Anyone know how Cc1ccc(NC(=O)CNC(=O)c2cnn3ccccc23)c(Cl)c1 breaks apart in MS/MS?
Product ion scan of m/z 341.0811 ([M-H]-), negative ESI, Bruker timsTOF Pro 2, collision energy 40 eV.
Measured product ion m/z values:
140.0271:999[C7H7ClN-] 117.0456:656[C7H5N2-] 104.0511:271[C7H6N-] 102.0354:263[C7H4N-] 173.0359:131[C9H5N2O2-] 200.0465:105[C10H6N3O2-] 172.0514:83[C9H6N3O-] 156.0566:71[C9H6N3-] 145.0405:53[C8H5N2O-] 171.0437:39 129.0448:36[C8H5N2-] 197.0486:26[C9H10ClN2O-]
